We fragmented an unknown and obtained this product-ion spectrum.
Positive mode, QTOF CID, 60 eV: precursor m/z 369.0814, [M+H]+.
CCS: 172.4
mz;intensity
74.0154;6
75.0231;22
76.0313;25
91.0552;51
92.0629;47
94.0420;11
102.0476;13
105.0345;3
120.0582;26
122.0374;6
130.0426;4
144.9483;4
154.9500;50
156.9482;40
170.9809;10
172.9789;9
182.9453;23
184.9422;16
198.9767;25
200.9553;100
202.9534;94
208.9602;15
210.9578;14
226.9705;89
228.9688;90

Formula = C16H21BrN2O3
Smiles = CC(=O)N1CCCN(Cc2cc3c(cc2Br)OCCO3)CC1
